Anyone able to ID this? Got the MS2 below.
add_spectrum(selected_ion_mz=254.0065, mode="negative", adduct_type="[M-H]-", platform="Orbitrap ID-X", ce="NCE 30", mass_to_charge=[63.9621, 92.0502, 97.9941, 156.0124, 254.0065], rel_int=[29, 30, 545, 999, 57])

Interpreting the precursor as [M-H]- gives M = 254.0065 + 1.0073, i.e. 255.0138 Da.
At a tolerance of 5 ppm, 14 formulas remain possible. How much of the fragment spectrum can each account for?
C9H9N3O2S2 +0.6 ppm, 100%
C8H11ClFNO3S +2.2 ppm, 100%
C6H10FN3O3S2 -3.9 ppm, 100%
C6H7F2N3O4S +4.9 ppm, 100%
Fragment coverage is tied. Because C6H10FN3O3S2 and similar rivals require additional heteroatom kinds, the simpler C9H9N3O2S2 is chosen (+0.6 ppm; RDBE 7).
Can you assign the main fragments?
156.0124 C6H6NO2S-, loss of C3H2N2S
97.9941 C3H2N2S-, loss of C6H6NO2S
Cleaved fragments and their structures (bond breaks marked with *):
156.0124 *S(=O)(=O)c1ccc(N)cc1
97.9941 *Nc1nccs1
Thus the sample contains sulfathiazole (C9H9N3O2S2), drawn as Nc1ccc(S(=O)(=O)Nc2nccs2)cc1.
Can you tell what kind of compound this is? Benzenesulfonamides
